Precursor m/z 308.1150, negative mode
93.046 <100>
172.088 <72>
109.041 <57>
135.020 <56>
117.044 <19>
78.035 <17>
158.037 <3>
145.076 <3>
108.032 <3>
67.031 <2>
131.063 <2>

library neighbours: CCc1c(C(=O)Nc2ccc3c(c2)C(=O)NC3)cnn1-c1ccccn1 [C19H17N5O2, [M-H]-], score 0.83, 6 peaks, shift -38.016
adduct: [M-H]-
candidate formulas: C16H15N5O2 (-1.0 ppm), C8H17ClFN9O (-1.9 ppm), C13H16FN5O3 (-4.7 ppm); 28 CHNOPSFCl formulas within 10 ppm
formula: C16H15N5O2
precursor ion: C16H14N5O2-
smiles: CCc1c(C(=O)Nc2cccnc2O)cnn1-c1ccccn1
instrument: Bruker timsTOF Pro 2
collision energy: 40 eV
ccs: 175.5
